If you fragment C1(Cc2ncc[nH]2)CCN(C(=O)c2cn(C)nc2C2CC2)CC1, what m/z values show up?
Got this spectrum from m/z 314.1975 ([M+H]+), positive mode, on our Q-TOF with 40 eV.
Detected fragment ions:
192.114  3; 149.071  79; 121.076  100; 108.045  6; 106.053  4; 94.065  18; 93.045  4; 80.050  11
Collision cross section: 176.7
